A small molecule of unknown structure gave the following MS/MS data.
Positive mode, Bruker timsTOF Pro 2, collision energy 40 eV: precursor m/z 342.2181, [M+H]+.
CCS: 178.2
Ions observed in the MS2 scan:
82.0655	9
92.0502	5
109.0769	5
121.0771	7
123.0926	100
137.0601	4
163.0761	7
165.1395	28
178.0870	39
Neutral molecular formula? C20H27N3O2. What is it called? 5-({[1-(2,3-dihydro-1,4-benzodioxin-6-yl)ethyl]amino}methyl)-N-methyl-N-(propan-2-yl)pyridin-2-amine. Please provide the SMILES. CC(NCc1ccc(N(C)C(C)C)nc1)c1ccc2c(c1)OCCO2.
